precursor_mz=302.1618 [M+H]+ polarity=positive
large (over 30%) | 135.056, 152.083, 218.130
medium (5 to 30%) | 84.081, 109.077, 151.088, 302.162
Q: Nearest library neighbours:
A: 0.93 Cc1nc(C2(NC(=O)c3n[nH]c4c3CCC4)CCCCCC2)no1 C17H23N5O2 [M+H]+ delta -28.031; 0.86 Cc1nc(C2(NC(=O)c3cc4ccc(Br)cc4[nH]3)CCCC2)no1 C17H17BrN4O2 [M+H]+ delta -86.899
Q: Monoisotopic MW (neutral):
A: 301.1539
Q: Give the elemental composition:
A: C15H19N5O2
Q: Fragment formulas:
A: 218.130 C12H16N3O+, 152.083 C7H10N3O+, 151.088 C8H11N2O+, 135.056 C7H7N2O+, 109.077 C6H9N2+
Q: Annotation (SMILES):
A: Cc1nc(C2(NC(=O)c3cc(C4CC4)[nH]n3)CCCC2)no1
Q: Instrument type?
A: Bruker timsTOF Pro 2
Q: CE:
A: 20 eV
Q: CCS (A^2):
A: 172.3
